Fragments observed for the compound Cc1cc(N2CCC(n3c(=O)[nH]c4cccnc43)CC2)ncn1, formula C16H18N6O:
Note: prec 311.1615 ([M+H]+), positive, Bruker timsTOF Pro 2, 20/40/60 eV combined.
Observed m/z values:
93.045 3 C5H5N2+
94.053 4 C5H6N2+
95.060 3 C5H7N2+
110.072 3 C5H8N3+
122.072 68 C6H8N3+
136.051 10 C6H6N3O+
148.087 7 C8H10N3+
174.067 11 C9H8N3O+
176.119 26 C10H14N3+
202.098 5 C11H12N3O+
311.162 100 C16H19N6O+
CCS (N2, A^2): 176.9
